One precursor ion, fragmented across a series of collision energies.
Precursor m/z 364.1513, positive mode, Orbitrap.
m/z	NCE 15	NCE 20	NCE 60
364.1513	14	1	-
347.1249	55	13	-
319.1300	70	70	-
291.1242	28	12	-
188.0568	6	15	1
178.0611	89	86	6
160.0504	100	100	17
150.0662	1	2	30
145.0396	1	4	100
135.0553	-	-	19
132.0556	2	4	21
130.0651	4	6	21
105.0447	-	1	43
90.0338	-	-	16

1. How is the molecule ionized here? [M+H]+
2. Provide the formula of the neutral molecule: C18H17N7O2
3. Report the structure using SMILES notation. NC(=O)C1Cc2ccccc2CN1C(=O)c1cccc(-n2nnnc2N)c1
